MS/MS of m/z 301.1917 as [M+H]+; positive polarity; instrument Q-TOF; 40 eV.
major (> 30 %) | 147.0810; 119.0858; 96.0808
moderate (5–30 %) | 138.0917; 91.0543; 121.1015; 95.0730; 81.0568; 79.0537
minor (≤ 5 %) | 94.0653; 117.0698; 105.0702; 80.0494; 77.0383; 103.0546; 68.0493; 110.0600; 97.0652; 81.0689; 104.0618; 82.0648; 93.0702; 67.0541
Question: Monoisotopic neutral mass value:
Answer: 300.1838
Question: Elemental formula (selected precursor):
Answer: C18H25N2O2+
Question: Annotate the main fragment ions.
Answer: 147.0810 C10H11O+, 138.0917 C8H12NO+, 121.1015 C9H13+, 119.0858 C9H11+, 96.0808 C6H10N+, 95.0730 C6H9N+, 94.0653 C6H8N+, 81.0568 C5H7N+
Question: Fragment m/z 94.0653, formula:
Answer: C6H8N+
Question: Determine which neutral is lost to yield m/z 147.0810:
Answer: C8H14N2O
Question: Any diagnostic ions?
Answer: 77.0383 = phenyl
Question: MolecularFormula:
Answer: C18H24N2O2
Question: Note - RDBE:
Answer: 8
Question: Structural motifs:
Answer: amide, benzene ring
Question: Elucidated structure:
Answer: Cc1cc(C)c(C(=O)NC(C)Cc2c(C)noc2C)c(C)c1
